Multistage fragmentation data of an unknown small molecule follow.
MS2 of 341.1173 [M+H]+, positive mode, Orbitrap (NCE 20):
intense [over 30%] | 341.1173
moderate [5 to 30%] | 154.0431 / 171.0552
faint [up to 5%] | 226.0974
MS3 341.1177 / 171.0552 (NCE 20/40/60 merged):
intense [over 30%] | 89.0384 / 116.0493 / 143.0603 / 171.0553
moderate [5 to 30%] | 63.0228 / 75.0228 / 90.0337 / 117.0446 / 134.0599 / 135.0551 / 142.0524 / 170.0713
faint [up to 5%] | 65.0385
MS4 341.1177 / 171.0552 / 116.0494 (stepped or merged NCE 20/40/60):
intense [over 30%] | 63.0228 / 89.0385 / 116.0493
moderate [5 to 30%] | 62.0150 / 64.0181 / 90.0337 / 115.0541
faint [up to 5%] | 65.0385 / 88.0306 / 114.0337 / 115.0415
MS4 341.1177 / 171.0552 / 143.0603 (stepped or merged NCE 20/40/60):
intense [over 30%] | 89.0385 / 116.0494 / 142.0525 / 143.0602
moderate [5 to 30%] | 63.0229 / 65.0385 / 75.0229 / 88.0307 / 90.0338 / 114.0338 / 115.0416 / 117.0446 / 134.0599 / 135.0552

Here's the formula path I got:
C16H17N6OS+, minus C6H10N4S gives C10H7N2O+, minus C2HNO gives C8H6N+
C16H17N6OS+, minus C6H10N4S gives C10H7N2O+, minus CO gives C9H7N2+
Q: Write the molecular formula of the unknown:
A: C16H16N6OS
Q: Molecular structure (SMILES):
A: Cc1nnc(N2CC(NC(=O)c3cccc(-n4cccn4)c3)C2)s1
